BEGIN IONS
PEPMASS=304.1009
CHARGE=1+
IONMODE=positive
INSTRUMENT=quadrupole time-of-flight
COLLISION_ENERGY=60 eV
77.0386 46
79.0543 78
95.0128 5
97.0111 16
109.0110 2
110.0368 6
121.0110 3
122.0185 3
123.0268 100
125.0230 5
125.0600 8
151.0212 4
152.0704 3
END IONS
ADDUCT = [M+H]+
NEUTRAL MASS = 303.0929
PRECURSOR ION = C16H18NO3S+
FRAGMENTS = 125.0600 C7H9O2+; 123.0268 C7H7S+; 97.0111 C5H5S+; 79.0543 C6H7+; 77.0386 C6H5+
DIAGNOSTIC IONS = 77.0386 = phenyl
FORMULA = C16H17NO3S
RDBE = 9
GROUPS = amide; methoxy; benzene ring; thiophene
SMILES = N(C(=O)c1sccc1C1CC1)c1ccc(OC)c(OC)c1
